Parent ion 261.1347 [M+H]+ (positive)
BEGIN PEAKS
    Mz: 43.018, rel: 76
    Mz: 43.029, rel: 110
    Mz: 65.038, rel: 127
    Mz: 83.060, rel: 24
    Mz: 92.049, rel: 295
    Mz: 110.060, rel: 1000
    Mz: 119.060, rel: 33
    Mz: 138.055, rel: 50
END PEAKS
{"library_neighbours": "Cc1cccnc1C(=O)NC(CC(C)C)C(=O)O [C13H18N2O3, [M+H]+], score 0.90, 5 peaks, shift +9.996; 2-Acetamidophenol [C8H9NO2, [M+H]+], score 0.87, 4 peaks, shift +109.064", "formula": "C13H16N4O2", "fragments": "110.060 C6H8NO+, 92.049 C6H6N+, 43.029 CH3N2+", "groups": "amide; pyridine", "smiles": "n1c(C(C)(C)NC(=O)c2cccc(C)n2)noc1C", "instrument": "Orbitrap ID-X", "collision_energy": "NCE 60%"}
